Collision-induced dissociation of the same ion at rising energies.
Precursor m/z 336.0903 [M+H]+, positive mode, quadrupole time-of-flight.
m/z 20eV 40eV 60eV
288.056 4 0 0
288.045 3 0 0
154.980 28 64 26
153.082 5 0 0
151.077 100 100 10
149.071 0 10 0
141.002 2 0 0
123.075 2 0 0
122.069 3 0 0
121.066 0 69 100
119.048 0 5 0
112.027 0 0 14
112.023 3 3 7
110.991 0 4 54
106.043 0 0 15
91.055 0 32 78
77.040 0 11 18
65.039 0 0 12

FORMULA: C16H17NO5S
SMILES: O=C(c1ccc(C(=O)O)s1)N(C)Cc1ccc(OC)cc1OC
